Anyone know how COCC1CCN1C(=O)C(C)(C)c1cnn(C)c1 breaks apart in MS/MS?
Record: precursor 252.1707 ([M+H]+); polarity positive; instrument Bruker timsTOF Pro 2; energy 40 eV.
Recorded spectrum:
123.0922:100 C7H11N2+
95.0607:18
83.0604:17 C4H7N2+
96.0810:3 C6H10N+
82.0649:2 C5H8N+
CCS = 156.6
